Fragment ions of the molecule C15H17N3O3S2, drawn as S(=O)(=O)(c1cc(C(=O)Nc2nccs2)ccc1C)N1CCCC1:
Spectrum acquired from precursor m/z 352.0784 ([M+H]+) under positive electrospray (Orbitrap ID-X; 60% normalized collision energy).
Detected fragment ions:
n         mz        height    Annotation
---------------------------------------
1         65.0382   4
2         70.0647   6         C4H8N+
3         79.0538   10
4         89.0382   5         C7H5+
5         91.0538   100       C7H7+
6         105.0331  6         C7H5O+
7         106.0409  5
8         107.0487  13
9         117.0330  6         C8H5O+
10        118.0409  5
11        119.0487  75        C8H7O+
12        134.0358  14
13        134.9895  8         C7H3OS+
14        135.0436  39
15        151.9922  11
16        152.9999  6         C7H5O2S+
17        176.1065  8
18        180.9949  3         C8H5O3S+
19        183.0106  25        C8H7O3S+
20        252.0683  3         C12H14NO3S+
